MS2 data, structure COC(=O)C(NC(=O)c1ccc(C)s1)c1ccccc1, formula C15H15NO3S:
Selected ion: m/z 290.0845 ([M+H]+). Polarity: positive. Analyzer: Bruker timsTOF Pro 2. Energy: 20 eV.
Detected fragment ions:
strong (>30%): 125.0063
medium (5-30%): 149.0603 230.0641
weak (<5%): 121.0656
CCS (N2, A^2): 163.4
